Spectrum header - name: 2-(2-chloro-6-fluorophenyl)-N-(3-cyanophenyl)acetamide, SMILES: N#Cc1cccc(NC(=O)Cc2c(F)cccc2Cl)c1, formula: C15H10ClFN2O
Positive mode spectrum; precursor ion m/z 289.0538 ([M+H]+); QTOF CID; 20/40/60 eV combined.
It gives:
strong (>30%): 143.007 [C7H5ClF+] 119.061 [C7H7N2+] 289.054 [C15H11ClFN2O+]
medium (5-30%): 107.030 [C7H4F+] 92.050 [C6H6N+] 108.037 [C7H5F+]
weak (<5%): 102.034 [C7H4N+] 116.991 83.029
CCS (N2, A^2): 166.1
